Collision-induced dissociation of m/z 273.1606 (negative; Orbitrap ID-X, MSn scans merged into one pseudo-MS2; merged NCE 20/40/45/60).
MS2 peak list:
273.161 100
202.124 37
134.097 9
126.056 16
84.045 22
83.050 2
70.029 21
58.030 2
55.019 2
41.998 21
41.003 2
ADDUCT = [M-H]-
FORMULA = C16H22N2O2
SMILES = Cc1ccc(NC(=O)C2(C)CCC(=O)NC2)cc1CC
